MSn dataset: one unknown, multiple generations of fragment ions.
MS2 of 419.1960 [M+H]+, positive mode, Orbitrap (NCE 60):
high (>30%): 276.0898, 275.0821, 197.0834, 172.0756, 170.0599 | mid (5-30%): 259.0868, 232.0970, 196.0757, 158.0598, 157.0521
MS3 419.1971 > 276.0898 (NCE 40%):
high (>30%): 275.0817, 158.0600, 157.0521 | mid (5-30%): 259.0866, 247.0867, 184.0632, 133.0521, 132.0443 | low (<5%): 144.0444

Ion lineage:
C25H27N2O4+ -(C8H15O2)-> C17H12N2O2+
1. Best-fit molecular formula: C25H26N2O4
2. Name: CY2
3. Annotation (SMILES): CCN1C(=CC=Cc2oc3ccccc3[n+]2CCCCCC(=O)[O-])Oc2ccccc21
